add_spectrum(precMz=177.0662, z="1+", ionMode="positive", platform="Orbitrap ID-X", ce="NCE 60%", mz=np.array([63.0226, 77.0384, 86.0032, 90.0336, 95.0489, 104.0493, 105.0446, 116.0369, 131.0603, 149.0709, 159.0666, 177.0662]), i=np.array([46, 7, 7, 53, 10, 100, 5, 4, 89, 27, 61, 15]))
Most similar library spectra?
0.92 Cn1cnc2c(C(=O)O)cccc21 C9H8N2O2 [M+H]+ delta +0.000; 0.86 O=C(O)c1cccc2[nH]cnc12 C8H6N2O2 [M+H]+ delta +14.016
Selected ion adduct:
[M+H]+
Molecular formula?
C9H8N2O2
Parent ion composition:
C9H9N2O2+
Key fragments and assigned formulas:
149.0709 C8H9N2O+, 131.0603 C8H7N2+, 116.0369 C7H4N2+, 77.0384 C6H5+
Annotated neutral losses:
CO (carbon monoxide) to 149.0709, CH2O2 (formic acid (or H2O + CO)) to 131.0603
Give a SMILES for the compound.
Cc1nc2c(C(=O)O)cccc2[nH]1
